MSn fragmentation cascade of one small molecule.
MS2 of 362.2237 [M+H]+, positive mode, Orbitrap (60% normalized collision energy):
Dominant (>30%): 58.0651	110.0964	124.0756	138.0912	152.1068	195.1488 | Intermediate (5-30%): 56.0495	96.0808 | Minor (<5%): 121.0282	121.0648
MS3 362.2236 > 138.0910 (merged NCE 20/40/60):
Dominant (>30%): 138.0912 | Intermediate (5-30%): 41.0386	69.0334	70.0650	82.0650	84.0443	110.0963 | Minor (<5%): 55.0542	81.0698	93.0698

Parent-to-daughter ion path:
C20H29FN3O2+ -(C12H17FN2O)-> C8H12NO+
Formula	C20H28FN3O2
Smiles	CC(C(=O)N(C)Cc1cccc(F)c1)N1CCC(N2CCCC2=O)CC1
